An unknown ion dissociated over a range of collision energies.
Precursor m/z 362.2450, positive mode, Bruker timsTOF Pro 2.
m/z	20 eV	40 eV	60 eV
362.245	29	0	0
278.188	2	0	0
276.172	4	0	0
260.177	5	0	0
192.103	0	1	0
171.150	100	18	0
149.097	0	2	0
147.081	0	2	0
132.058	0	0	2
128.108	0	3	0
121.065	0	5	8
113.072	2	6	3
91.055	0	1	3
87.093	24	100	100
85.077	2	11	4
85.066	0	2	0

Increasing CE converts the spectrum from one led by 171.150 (C9H19N2O+) to one led by 87.093 (C4H11N2+).
- Which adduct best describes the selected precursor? [M+H]+
- For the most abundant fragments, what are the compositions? 171.150 C9H19N2O+; 87.093 C4H11N2+; 85.077 C4H9N2+
- Deduce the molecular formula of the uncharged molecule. C20H31N3O3
- Give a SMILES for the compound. COc1cccc(CCCNC(=O)N2CCN(C(=O)C(C)(C)C)CC2)c1
- What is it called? 4-(2,2-dimethylpropanoyl)-N-[3-(3-methoxyphenyl)propyl]piperazine-1-carboxamide
